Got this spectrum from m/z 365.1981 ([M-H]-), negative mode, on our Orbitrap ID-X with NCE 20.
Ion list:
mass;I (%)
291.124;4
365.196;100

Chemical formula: C21H26N4O2
Compound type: Organoheterocyclic compounds > Diazanaphthalenes > Benzodiazines
What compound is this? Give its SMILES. CCC(C)OC(=O)c1c(N)n(C2CCCCC2)c2nc3ccccc3nc12
